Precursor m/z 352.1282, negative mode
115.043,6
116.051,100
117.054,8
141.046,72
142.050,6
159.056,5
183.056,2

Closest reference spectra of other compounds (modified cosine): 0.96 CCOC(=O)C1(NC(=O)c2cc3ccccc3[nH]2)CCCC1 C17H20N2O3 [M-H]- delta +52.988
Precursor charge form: [M-H]-
Which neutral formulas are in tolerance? C17H18F3N3O2 (+1.0 ppm), C14H19F4N3O3 (-2.2 ppm), C10H15F4N9O (+5.4 ppm), C15H20FN5O2S (+9.4 ppm); 68 CHNOPSFCl formulas within 10 ppm
Formula: C17H18F3N3O2
Compound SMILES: CC(=O)N1CC(NC(=O)c2ccc3[nH]ccc3c2)CCC1C(F)(F)F
Name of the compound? N-[1-acetyl-6-(trifluoromethyl)piperidin-3-yl]-1H-indole-5-carboxamide
Instrument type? Bruker timsTOF Pro 2
CE: 60 eV
CCS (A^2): 185.1
